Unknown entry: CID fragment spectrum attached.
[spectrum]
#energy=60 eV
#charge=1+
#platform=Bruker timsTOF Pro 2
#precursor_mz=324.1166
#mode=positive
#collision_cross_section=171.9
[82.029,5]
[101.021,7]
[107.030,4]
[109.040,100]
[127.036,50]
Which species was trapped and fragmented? [M+H]+
MolecularFormula: C15H15F2N3O3
Any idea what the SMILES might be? Cn1cc(C(=O)N(CCC(=O)O)Cc2ccc(F)c(F)c2)cn1
